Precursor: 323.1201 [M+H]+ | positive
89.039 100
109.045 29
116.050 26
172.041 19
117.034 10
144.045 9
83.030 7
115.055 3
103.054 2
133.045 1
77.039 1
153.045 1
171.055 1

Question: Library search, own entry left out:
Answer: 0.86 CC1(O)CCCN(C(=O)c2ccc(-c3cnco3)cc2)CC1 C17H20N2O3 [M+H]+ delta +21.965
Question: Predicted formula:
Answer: C19H15FN2O2
Question: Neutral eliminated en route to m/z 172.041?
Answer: C9H10FN
Question: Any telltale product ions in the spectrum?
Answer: 109.045 = fluorobenzyl
Question: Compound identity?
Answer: 5-{4-[3-(2-fluorophenyl)azetidine-1-carbonyl]phenyl}-1,3-oxazole
Question: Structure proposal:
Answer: O=C(c1ccc(-c2cnco2)cc1)N1CC(c2ccccc2F)C1
Question: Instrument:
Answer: Bruker timsTOF Pro 2
Question: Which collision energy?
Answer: 60 eV
Question: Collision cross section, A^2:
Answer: 179.1
